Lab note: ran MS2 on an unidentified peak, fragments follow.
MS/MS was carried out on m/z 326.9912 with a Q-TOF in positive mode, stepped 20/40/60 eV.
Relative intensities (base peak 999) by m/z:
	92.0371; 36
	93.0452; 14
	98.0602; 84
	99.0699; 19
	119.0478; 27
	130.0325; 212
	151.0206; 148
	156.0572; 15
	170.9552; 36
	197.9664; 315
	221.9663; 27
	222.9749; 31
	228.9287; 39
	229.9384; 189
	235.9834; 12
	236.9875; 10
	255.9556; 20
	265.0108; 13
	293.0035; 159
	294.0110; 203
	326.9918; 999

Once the [M+H]+ adduct is accounted for, M = 326.9912 - 1.0073 = 325.9839 Da.
Elemental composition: C11H11BrN4OS, +0.7 ppm, RDBE 8.
Identify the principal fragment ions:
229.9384 C6H5BrN3S+, loss of C5H7NO
197.9664 C6H5BrN3+, loss of C5H7NOS
130.0325 C5H8NOS+, loss of C6H4BrN3
98.0602 C5H8NO+, loss of C6H4BrN3S
This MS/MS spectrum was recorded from CN1CCC(Sc2nc3cc(Br)cnc3[nH]2)C1=O, which has the formula C11H11BrN4OS.
